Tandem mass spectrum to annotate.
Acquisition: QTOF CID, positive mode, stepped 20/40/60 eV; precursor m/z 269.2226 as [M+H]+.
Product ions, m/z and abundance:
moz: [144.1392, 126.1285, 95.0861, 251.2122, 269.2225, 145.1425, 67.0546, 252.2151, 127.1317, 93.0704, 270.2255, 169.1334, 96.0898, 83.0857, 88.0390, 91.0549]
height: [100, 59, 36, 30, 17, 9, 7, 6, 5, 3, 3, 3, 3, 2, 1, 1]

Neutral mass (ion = [M+H]+): 269.2226 - 1.0073 = 268.2153 Da.
2 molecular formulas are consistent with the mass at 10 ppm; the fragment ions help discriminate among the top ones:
C15H28N2O2 +0.9 ppm, 90%
C8H25FN8O +6.7 ppm, 50%
Record: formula C15H28N2O2; mass accuracy +0.9 ppm; RDBE 3; chosen by fragment support.
How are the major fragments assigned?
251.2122 C15H27N2O+, loss of water (H2O)
144.1392 C8H18NO+, loss of C7H11NO
126.1285 C8H16N+, loss of C7H13NO2
95.0861 C7H11+, loss of C8H18N2O2
67.0546 C5H7+, loss of C10H22N2O2
The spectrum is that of 3-(1-cyclobutylethyl)-1-[(2-hydroxycyclohexyl)methyl]-1-methylurea, C15H28N2O2, SMILES CC(NC(=O)N(C)CC1CCCCC1O)C1CCC1.
